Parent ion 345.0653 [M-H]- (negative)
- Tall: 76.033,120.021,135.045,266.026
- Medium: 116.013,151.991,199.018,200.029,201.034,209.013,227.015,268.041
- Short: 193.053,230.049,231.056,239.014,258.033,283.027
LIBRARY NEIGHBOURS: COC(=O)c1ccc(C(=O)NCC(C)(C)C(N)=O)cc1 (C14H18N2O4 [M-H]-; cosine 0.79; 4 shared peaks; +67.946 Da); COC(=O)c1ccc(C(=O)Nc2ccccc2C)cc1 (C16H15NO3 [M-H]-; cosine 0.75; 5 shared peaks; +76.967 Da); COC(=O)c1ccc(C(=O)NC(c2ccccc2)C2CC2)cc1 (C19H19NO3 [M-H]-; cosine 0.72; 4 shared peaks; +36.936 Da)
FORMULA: C17H15ClN2O4
FRAGMENTS: 283.027 C15H8ClN2O2-, 258.033 C14H9ClNO2-, 209.013 C9H6ClN2O2-, 200.029 C12H7ClN-, 151.991 C7H3ClNO-, 135.045 C8H7O2-, 116.013 C7H2NO-, 76.033 C6H4-
SMILES: CNC(=O)c1cc(Cl)ccc1NC(=O)c1ccc(C(=O)OC)cc1
INSTRUMENT: Bruker timsTOF Pro 2
COLLISION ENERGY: 60 eV
CCS: 181.7
